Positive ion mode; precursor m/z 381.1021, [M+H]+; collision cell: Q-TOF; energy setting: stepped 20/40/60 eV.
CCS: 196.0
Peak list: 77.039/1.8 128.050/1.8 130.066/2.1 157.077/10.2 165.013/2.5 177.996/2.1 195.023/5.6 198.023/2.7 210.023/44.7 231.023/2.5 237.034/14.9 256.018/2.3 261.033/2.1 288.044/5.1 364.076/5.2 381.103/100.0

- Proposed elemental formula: C19H16N4O3S
- Fragment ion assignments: 364.076 C19H14N3O3S+, 288.044 C13H10N3O3S+, 157.077 C10H9N2+
- Rings/DBs: 14
- Functional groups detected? ester, methoxy, benzene ring, thiophene, pyrazole, pyrimidine
- Deduced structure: COC(=O)c1sc2nc(Cc3cnn(-c4ccccc4)c3)[nH]c(=O)c2c1C
